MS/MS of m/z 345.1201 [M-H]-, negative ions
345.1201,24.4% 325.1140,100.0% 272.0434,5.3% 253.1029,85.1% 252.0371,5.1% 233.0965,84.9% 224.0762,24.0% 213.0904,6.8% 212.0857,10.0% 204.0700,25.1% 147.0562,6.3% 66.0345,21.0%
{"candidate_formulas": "C14H20F2N4O2S (-0.4 ppm), C15H24FN2O2PS (-1.8 ppm), C15H22O9 (+2.9 ppm), C13H27FO5S2 (-2.9 ppm); 36 CHNOPSFCl formulas within 5 ppm", "formula": "C14H20F2N4O2S", "smiles": "N1(C(=O)Nc2ccc(S(=O)(=NC)N(C)C)cc2)CCC(F)(F)C1", "instrument": "Orbitrap ID-X", "collision_energy": "30% (normalized)"}
